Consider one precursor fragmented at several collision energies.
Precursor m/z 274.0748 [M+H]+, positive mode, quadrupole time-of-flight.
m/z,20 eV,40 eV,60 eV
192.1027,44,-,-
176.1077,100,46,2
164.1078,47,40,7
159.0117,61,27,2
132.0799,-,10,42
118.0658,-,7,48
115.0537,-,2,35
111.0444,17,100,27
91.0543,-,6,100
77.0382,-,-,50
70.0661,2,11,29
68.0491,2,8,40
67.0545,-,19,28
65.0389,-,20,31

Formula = C11H15NO5S
Smiles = Cc1cc(S(=O)(=O)N2CCC(C(=O)O)C2)c(C)o1
